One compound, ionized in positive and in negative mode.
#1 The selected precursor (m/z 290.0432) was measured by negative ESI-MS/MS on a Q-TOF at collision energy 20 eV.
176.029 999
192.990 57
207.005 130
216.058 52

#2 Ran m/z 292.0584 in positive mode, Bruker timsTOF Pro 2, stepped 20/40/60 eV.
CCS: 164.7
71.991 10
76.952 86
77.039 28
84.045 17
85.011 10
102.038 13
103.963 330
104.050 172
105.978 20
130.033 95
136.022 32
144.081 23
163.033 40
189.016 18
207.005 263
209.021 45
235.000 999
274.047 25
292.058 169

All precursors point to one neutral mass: 291.0505 from 290.0432 as [M-H]-; 291.0511 from 292.0584 as [M+H]+.
1. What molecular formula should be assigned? C13H13N3OS2
2. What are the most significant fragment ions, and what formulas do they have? from the [M-H]- precursor, 207.005 C9H7N2S2-; 192.990 C8H5N2S2-
3. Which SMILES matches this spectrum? C=CCNC(=O)CSc1nc(-c2ccccc2)ns1
